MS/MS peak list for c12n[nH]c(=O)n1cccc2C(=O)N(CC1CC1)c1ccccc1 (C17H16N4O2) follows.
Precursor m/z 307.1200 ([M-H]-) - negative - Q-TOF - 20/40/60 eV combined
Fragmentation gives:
HIGH | 210.0672 307.1205 [C17H15N4O2-]
MID | 133.0274 134.0355 [C6H4N3O-]
LOW | 146.0973 [C10H12N-]
Collision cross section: 246.2
